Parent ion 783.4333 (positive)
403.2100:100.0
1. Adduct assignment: [2M+Na]+
2. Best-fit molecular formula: C22H28N4O2
3. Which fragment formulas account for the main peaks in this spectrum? 403.2100 C22H28N4NaO2+
4. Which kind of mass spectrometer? Bruker timsTOF Pro 2
5. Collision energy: 20 eV
6. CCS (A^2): 285.0
